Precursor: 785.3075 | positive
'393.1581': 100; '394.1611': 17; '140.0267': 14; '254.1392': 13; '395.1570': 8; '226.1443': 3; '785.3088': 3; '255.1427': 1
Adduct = [2M+H]+
Formula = C20H25ClN2O4
Precursor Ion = C40H51Cl2N4O8+
Fragments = 393.1581 C20H26ClN2O4+, 254.1392 C13H20NO4+, 226.1443 C12H20NO3+, 140.0267 C7H7ClN+
Smiles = O=C(C1CC(=O)N(c2ccccc2Cl)C1)N1CCOCC2(CCOCC2)C1
Instrument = Bruker timsTOF Pro 2
Collision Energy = 20/40/60 eV combined
Ccs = 270.7
